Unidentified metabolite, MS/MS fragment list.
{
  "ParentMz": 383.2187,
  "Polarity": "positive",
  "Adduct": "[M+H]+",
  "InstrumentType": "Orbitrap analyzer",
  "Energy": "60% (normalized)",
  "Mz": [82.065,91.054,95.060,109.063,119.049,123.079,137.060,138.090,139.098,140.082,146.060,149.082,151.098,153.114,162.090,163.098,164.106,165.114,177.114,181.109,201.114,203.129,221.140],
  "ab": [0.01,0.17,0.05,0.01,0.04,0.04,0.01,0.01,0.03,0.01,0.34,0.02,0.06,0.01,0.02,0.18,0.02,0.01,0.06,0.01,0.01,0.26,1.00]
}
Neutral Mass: 382.2117
Formula: C20H26N6O2
Rdbe: 11
Groups: alcohol, methoxy, secondary amine, nitrile, benzene ring, pyrrolidine, pyrimidine
Smiles: COc1ccc(CNCC2CC(O)CN2c2cc(N(C)C)ncn2)cc1C#N
